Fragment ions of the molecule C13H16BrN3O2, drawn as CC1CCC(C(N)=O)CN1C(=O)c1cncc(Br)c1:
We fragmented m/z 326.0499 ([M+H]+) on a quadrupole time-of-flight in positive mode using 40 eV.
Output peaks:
{"Mz": [81.071,155.945,183.940,201.950,281.029], "intensity": [2,52,100,6,6]}
